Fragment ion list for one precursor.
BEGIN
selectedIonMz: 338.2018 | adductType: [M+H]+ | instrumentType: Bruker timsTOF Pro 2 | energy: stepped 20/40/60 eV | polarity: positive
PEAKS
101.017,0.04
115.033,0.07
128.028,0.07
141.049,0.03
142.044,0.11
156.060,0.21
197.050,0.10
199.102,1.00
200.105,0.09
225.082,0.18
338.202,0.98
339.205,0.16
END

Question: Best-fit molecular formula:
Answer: C16H27N5OS
Question: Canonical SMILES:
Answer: Cc1nsc(N2CCCN(C(=O)NCC3(C)CCCC3)CC2)n1
